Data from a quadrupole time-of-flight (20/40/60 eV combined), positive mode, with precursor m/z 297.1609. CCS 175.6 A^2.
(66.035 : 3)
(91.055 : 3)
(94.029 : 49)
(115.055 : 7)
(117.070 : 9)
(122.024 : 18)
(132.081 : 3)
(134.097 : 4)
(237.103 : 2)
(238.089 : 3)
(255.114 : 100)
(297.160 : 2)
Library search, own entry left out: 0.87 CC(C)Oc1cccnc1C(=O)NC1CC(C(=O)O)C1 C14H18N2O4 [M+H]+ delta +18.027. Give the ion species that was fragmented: [M+H]+. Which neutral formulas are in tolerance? C18H20N2O2 (+3.9 ppm), C14H26ClFO3 (-6.2 ppm), C13H20F4N2O (+8.3 ppm); 25 CHNOPSFCl formulas within 10 ppm. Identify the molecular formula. C18H20N2O2. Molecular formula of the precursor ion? C18H21N2O2+. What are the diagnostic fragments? 91.055 = benzyl/tropylium. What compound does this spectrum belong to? 2-[6-(propan-2-yloxy)pyridine-2-carbonyl]-1,2,3,4-tetrahydroisoquinoline. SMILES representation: CC(C)Oc1cccc(C(=O)N2CCc3ccccc3C2)n1.
